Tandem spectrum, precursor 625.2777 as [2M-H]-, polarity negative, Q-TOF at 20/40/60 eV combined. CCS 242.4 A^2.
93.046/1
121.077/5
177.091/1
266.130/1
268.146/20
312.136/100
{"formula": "C17H19N3O3", "fragments": "312.136 C17H18N3O3-; 268.146 C16H18N3O-; 121.077 C7H9N2-", "rdbe": "10", "smiles": "CC(C)c1ncncc1C(=O)NC(Cc1ccccc1)C(=O)O"}
